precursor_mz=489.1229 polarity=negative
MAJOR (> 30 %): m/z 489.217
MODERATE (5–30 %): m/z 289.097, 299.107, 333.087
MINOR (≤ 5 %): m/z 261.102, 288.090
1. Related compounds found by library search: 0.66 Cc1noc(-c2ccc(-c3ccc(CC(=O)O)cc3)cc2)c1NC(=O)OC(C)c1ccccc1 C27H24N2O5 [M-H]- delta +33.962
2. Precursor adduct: [M-H]-
3. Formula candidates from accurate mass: C21H26F3N2O4PS (-0.3 ppm), C15H26ClF2N6O6P (-1.3 ppm), C27H23ClN2O5 (+1.3 ppm), C16H31Cl2F3N2O5S (+3.9 ppm); 227 CHNOPSFCl formulas within 5 ppm
4. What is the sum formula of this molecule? C27H23ClN2O5
5. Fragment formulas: 333.087 C19H13N2O4-, 289.097 C18H13N2O2-
6. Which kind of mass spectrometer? Orbitrap ID-X
7. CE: 20% (normalized)
